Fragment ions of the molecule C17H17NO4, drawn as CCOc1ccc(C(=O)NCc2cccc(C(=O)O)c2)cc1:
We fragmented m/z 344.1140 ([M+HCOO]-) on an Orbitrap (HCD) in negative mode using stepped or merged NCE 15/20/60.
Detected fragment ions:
41.998	12	CNO-
93.034	29	C6H5O-
164.071	10	C9H10NO2-
210.092	3	C14H12NO-
226.087	9	C14H12NO2-
298.108	100	C17H16NO4-
